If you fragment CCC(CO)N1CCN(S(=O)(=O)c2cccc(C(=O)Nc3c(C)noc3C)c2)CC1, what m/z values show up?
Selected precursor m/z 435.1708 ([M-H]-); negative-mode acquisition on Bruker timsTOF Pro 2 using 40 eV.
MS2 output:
| Product m/z | I(rel) |
| :-: | :-: |
| 173.050 | 41 |
| 195.000 | 88 |
| 196.010 | 40 |
| 309.128 | 51 |
| 322.125 | 81 |
| 339.140 | 45 |
| 352.136 | 100 |
| 394.146 | 44 |
